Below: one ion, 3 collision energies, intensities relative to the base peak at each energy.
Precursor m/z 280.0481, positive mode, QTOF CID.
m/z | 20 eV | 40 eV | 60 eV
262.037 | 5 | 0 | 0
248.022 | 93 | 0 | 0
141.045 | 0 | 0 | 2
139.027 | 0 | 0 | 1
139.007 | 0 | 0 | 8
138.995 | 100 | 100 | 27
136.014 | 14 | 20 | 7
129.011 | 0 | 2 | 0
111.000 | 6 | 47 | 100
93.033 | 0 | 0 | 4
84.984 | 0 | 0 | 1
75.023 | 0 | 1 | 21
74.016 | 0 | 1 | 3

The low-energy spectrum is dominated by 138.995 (C7H4ClO+), the high-energy spectrum by 111.000 (C6H4Cl+).
ADDUCT	[M+H]+
FORMULA	C12H10ClN3O3
SMILES	c1(C(=O)Nc2c[nH]nc2C(=O)OC)ccccc1Cl
NAME	methyl 4-(2-chlorobenzamido)-1H-pyrazole-3-carboxylate
